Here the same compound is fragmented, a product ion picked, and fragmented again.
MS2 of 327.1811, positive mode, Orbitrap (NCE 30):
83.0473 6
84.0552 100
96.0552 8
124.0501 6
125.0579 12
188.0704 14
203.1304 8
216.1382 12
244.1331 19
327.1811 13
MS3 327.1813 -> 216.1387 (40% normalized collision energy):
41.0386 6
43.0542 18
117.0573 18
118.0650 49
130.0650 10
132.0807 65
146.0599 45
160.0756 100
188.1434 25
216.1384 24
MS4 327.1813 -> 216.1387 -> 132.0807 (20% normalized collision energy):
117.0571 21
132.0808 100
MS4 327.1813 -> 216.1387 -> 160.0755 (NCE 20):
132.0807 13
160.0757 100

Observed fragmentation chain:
C18H23N4O2+ -(C4H5N3O)-> C14H18NO+ -(C5H8O)-> C9H10N+
C18H23N4O2+ -(C4H5N3O)-> C14H18NO+ -(C4H8)-> C10H10NO+
Question: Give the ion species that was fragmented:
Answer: [M+H]+
Question: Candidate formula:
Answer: C18H22N4O2
Question: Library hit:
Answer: N-(1H-imidazol-2-yl)-2-{[1-(3-methylbutyl)-1H-indol-4-yl]oxy}acetamide
Question: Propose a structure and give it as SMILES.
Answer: CC(C)CCn1ccc2c(OCC(=O)Nc3ncc[nH]3)cccc21
